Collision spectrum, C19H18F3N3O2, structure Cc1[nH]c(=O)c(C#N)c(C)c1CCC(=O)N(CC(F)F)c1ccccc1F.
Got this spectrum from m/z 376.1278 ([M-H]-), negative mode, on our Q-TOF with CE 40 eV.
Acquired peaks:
mass_to_charge <- c(376.129, 174.054, 161.072, 159.057, 154.047, 134.042)
abundance <- c(21, 999, 26, 176, 216, 173)
ion <- c("C19H17F3N3O2-", "C8H7F3N-", "C9H9N2O-", "C9H7N2O-", "C8H6F2N-", "C8H5FN-")
Ion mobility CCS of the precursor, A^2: 176.9
